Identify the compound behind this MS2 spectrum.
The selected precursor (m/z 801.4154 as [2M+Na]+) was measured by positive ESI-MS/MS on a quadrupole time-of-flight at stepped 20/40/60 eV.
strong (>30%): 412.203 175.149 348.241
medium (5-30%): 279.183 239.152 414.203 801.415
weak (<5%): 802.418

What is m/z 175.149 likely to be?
C13H19+
Which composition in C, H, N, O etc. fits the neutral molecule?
C21H31N3O2S
Moieties:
sulfone; benzene ring
Canonical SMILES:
C1(n2c(C(C)C)nnc2S(=O)(=O)Cc2c(C)cc(C(C)(C)C)cc2C)CC1
Title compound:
3-[(4-tert-butyl-2,6-dimethylphenyl)methanesulfonyl]-4-cyclopropyl-5-(propan-2-yl)-4H-1,2,4-triazole
